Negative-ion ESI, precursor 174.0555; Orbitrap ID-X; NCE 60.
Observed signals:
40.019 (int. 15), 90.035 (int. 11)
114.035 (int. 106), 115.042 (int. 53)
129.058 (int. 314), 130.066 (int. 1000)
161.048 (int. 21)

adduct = [M-H]-
formula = C10H9NO2
smiles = c1c(C(=O)O)[nH]c2c(C)cccc12
name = 7-methyl-1H-indole-2-carboxylic acid
